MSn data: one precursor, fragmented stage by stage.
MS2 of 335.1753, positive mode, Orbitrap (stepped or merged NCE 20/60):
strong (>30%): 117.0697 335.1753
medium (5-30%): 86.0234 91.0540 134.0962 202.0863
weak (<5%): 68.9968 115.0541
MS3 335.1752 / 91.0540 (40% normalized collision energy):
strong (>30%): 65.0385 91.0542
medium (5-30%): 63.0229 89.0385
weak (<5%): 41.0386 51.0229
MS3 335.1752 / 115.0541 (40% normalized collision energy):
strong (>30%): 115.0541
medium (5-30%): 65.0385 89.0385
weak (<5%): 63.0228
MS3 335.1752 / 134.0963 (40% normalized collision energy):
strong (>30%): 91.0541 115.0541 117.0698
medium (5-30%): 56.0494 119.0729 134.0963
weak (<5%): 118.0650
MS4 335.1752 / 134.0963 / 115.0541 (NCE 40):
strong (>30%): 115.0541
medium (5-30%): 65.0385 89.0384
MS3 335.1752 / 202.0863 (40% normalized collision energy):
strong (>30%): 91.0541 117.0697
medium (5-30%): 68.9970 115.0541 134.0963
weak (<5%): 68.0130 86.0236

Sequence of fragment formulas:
C21H23N2O2+, minus C14H16N2O2 gives C7H7+
C21H23N2O2+, minus C12H16N2O2 gives C9H7+
C21H23N2O2+, minus C12H11NO2 gives C9H12N+, minus H5N gives C9H7+
C21H23N2O2+, minus C9H11N gives C12H12NO2+
Ion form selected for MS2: [M+H]+. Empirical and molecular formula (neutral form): C21H22N2O2. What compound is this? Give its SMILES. c1ccc(CC2COC(CC3=NC(Cc4ccccc4)CO3)=N2)cc1.
